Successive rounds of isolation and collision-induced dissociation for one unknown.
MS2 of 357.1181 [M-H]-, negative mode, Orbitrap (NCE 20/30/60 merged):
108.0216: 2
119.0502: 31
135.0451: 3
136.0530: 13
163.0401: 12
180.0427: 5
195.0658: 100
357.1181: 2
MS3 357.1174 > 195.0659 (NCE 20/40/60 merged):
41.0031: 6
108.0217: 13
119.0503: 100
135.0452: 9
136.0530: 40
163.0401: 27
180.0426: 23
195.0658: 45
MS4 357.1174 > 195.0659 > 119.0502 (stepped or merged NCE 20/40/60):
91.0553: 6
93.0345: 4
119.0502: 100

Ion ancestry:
C16H21O9- -(C6H10O5)-> C10H11O4- -(C2H4O3)-> C8H7O-
Q: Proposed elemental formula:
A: C16H22O9
Q: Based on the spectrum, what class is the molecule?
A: Organooxygen compounds / Carbohydrates and carbohydrate conjugates
Q: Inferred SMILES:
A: COc1c(CCC(=O)O)cccc1OC1OC(CO)C(O)C(O)C1O
